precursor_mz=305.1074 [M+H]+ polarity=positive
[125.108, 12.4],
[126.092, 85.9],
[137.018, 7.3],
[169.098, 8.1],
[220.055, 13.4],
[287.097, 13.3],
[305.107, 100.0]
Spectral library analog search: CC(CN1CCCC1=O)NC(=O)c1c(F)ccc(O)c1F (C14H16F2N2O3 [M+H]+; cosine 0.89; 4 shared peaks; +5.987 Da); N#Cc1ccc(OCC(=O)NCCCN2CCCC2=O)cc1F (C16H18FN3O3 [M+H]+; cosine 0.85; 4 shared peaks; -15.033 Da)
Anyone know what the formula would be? C14H16N4O2S
Which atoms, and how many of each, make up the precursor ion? C14H17N4O2S+
Which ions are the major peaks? 287.097 C14H15N4OS+; 220.055 C10H10N3OS+; 126.092 C7H12NO+
What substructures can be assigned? amide, lactam, pyridine, thiazole
Annotation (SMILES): CC(CN1CCCC1=O)NC(=O)c1nc2cccnc2s1
Instrument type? Bruker timsTOF Pro 2
Energy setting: 20 eV
Collision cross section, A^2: 169.8
